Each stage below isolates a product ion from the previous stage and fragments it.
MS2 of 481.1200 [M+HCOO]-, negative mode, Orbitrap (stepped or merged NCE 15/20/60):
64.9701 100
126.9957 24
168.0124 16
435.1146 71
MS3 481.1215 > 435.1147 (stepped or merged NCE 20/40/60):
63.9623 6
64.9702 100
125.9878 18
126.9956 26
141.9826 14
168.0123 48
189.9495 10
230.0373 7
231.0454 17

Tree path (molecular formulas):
C22H26ClN2O6S- -(CH2O2)-> C21H24ClN2O4S-
FORMULA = C21H25ClN2O4S
SMILES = O=C(COc1ccc(S(=O)(=O)NCc2ccccc2)cc1Cl)N1CCCCCC1
